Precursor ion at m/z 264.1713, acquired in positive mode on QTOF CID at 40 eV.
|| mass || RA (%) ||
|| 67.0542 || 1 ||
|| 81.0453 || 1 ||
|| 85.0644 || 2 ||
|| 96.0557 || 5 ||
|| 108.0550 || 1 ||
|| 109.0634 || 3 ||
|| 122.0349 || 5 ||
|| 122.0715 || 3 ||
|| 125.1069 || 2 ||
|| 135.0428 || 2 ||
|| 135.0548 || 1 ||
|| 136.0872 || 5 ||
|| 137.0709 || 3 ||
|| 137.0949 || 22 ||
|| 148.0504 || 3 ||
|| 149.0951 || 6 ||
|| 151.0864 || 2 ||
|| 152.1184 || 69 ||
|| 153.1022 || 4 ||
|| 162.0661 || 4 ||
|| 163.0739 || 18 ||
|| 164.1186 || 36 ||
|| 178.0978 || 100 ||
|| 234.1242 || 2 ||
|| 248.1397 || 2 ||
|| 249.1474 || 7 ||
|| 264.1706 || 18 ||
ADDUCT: [M+H]+
FORMULA: C14H21N3O2
SMILES: CC(C)(C)c1ncc(NC(=O)C2CCCOC2)cn1
